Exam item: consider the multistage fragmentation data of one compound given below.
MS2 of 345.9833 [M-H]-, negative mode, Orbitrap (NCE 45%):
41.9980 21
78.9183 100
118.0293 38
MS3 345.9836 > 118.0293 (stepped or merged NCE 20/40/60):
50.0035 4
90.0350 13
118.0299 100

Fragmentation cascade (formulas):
C14H9BrN3O3- -(C7H5BrN2O2)-> C7H4NO-
Formula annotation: C14H10BrN3O3. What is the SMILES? c12cc(C=NNC(=O)c3cncc(Br)c3)ccc1OCO2.
